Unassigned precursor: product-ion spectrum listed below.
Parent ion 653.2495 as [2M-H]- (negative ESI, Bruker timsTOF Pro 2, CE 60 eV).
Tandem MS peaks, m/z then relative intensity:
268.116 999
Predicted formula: C16H19F2NO4. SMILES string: O(CC(=O)O)c1ccc(C(=O)N(C)C2CCC(F)(F)CC2)cc1.
